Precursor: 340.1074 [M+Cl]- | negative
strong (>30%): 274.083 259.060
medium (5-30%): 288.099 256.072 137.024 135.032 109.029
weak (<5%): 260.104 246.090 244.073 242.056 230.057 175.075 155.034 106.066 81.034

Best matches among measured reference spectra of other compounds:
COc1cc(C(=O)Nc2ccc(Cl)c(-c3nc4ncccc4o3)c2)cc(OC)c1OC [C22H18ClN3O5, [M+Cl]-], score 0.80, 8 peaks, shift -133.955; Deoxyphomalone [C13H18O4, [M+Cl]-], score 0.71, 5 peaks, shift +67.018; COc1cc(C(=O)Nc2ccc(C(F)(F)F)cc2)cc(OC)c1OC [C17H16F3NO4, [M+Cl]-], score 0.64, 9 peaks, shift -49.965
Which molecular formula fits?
C15H19N3O4
Can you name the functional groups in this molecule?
amide, methoxy, benzene ring, pyrazole
Structure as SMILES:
COc1cc(C(=O)Nc2cc(C)nn2C)cc(OC)c1OC
Instrument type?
Orbitrap ID-X
Energy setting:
60% (normalized)
